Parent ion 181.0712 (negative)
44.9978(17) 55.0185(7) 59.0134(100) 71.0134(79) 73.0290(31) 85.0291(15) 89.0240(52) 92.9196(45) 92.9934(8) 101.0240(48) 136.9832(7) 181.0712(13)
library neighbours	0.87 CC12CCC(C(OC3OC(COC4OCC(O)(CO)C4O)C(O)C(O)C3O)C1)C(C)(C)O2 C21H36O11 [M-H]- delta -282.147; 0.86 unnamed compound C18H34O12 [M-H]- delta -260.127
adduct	[M-H]-
candidate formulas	C5H9F3N4 (+3.0 ppm), C6H14O6 (-3.1 ppm), C7H15FO2S (+4.4 ppm)
formula	C6H14O6
precursor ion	C6H13O6-
rdbe	0
instrument	Orbitrap ID-X
collision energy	30% (normalized)
